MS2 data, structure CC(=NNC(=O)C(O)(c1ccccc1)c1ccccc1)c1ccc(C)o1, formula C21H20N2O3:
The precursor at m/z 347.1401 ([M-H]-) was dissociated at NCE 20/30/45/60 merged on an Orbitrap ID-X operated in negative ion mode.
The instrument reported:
strong (>30%): 347.1398 183.0807 137.0714 95.0609
medium (5-30%): 109.0653 163.0507
